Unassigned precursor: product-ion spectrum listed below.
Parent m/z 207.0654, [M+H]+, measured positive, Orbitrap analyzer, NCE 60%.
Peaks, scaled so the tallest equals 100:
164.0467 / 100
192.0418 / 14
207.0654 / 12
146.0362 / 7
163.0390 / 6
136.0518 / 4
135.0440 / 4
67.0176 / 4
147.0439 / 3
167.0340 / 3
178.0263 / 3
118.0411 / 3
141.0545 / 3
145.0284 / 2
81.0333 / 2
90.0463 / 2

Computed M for [M+H]+: 207.0654 - 1.0073 = 206.0581
Mass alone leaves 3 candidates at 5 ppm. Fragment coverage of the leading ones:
C11H10O4 +1.0 ppm, 100%
C9H12F2OS +2.1 ppm, 82%
C8H11FO5 -4.5 ppm, 5%
Unlike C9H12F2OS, C11H10O4 can explain m/z 146.0362, namely as C9H6O2+.
Highest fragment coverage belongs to C11H10O4, which deviates by +1.0 ppm and has RDBE 7.
Fragment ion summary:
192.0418 C10H8O4+, loss of a methyl radical (CH3)
164.0467 C9H8O3+, loss of C2H3O
163.0390 C9H7O3+, loss of C2H4O
147.0439 C9H7O2+, loss of C2H4O2
146.0362 C9H6O2+, loss of C2H5O2
135.0440 C8H7O2+, loss of C3H4O2
Structural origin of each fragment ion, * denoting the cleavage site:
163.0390 *c1cc(O)c2c(=O)cc(*)oc2c1
Identified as Eugenin (C11H10O4); SMILES: COc1cc(O)c2c(=O)cc(C)oc2c1
Identify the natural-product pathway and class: Polyketides; Chromanes; Chromones
